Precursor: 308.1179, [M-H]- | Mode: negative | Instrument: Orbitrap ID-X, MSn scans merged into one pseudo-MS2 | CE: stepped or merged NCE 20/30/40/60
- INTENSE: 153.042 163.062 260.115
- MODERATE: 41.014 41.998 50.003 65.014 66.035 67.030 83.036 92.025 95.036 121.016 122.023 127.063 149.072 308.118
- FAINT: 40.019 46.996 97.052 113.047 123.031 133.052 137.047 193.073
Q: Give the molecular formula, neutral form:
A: C13H19N5O2S
Q: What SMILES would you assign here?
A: COCc1nc(NC(=O)C(CCSC)n2cccc2)n[nH]1
